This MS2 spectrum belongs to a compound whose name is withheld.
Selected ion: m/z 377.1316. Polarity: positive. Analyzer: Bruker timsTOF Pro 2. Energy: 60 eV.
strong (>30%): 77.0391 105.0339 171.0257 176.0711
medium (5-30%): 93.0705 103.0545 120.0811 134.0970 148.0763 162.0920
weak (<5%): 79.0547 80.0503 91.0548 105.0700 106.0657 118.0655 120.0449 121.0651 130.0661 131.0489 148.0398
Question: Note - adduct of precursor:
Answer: [M+H]+
Question: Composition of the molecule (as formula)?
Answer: C19H18F2N2O4
Question: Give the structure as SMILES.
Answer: CN(Cc1ccc2c(c1)OC(F)(F)O2)C(=O)c1cc2c([nH]c1=O)CCCC2
